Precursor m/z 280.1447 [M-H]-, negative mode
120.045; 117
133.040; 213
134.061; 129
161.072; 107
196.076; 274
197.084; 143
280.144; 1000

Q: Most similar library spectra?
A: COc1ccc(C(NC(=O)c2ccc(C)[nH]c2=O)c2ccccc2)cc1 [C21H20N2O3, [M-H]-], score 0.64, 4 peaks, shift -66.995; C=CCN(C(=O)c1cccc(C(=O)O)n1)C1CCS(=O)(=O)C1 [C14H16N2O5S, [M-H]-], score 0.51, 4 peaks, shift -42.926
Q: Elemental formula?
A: C17H19N3O
Q: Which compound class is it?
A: Amines
Q: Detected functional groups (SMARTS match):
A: phenol; aniline nitrogen; benzene ring
Q: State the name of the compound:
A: phentolamine
Q: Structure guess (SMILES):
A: Cc1ccc(N(CC2=NCCN2)c2cccc(O)c2)cc1
Q: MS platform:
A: Orbitrap ID-X
Q: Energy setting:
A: stepped or merged NCE 20/30/60
